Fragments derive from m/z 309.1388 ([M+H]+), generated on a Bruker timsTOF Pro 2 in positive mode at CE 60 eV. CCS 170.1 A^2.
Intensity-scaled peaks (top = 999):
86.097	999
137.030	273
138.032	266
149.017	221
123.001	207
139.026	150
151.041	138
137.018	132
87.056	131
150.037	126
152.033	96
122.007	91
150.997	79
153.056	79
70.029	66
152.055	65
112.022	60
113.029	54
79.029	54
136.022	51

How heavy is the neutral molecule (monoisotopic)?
308.1307
Elemental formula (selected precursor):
C14H21N4O2S+
Annotate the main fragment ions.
149.017 C7H5N2S+; 137.030 C7H7NS+; 86.097 C5H12N+
Peak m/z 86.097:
C5H12N+
Chemical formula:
C14H20N4O2S
What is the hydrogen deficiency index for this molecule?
7
Translate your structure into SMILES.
CC(C)CN(CCC(=O)Nc1sccc1C#N)CC(N)=O
